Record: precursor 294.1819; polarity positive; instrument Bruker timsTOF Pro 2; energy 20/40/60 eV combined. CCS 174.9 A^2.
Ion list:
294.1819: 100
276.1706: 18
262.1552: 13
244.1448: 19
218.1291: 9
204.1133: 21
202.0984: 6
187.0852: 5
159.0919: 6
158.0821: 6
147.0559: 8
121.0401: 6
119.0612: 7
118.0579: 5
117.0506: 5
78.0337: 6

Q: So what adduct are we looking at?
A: [M+H]+
Q: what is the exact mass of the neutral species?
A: 293.1739
Q: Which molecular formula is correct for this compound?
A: C15H23N3O3
Q: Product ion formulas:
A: 276.1706 C15H22N3O2+, 262.1552 C14H20N3O2+, 244.1448 C14H18N3O+, 218.1291 C12H16N3O+, 204.1133 C11H14N3O+
Q: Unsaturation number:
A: 6
Q: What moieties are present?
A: amide, alcohol, methoxy, pyridine, pyrrolidine
Q: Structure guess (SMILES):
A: CCCNC(=O)c1ccc(N2CC(OC)CC2CO)nc1
